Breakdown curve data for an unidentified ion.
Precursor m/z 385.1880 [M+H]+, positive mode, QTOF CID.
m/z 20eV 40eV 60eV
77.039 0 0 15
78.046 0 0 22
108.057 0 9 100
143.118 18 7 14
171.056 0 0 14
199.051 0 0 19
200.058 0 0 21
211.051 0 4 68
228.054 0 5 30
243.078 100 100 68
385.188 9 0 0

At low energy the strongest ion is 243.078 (C13H11N2O3+), but at high energy 108.057 (C5H6N3+) outgrows it.
FRAGMENTS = 243.078 C13H11N2O3+, 211.051 C12H7N2O2+, 200.058 C11H8N2O2+, 199.051 C11H7N2O2+, 171.056 C10H7N2O+, 143.118 C7H15N2O+, 108.057 C5H6N3+, 78.046 C6H6+
FORMULA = C20H24N4O4
SMILES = COc1ccc(Oc2ccc(NC(=O)N3CCN4CCOCC4C3)cn2)cc1
